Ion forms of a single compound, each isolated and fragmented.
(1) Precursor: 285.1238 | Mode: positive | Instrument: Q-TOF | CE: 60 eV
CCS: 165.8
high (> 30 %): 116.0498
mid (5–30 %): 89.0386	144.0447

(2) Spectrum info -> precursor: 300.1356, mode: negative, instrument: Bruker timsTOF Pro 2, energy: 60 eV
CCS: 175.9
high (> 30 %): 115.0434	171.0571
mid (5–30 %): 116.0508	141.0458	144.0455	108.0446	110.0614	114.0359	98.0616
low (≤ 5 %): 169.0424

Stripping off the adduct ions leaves 301.1431 from 285.1238 as [M+H-NH3]+, 301.1429 from 300.1356 as [M-H]-.
Formula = C16H19N3O3
Fragments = from the [M-H]- precursor, 171.0571 C10H7N2O-; 144.0455 C9H6NO-; 141.0458 C9H5N2-; 116.0508 C8H6N-; 115.0434 C8H5N-
Smiles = NC(=O)C1(CNC(=O)c2ccc3cc[nH]c3c2)CCOCC1
